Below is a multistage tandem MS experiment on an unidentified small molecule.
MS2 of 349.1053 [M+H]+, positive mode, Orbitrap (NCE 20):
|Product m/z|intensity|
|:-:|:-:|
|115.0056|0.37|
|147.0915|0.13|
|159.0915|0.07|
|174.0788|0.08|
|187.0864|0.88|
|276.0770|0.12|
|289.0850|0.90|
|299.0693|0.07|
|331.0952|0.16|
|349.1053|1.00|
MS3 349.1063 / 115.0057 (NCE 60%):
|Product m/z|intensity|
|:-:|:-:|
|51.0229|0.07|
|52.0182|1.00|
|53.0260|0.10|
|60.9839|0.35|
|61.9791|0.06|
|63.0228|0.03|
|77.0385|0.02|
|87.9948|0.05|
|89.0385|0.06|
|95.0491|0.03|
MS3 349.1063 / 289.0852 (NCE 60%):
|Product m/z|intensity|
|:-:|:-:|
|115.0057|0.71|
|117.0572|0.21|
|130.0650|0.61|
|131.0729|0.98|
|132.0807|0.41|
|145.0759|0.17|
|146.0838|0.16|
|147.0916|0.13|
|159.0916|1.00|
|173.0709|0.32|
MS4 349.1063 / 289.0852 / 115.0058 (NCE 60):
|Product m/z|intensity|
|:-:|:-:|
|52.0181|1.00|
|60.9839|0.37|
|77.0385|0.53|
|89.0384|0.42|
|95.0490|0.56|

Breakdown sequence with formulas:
C16H18ClN4O3+, minus C12H14N2O3 gives C4H4ClN2+
C16H18ClN4O3+, minus C2H4O2 gives C14H14ClN4O+, minus C10H10N2O gives C4H4ClN2+
Write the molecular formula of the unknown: C16H17ClN4O3. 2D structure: COCC(=O)N1CCc2cc(NC(=O)Cn3cc(Cl)cn3)ccc21.
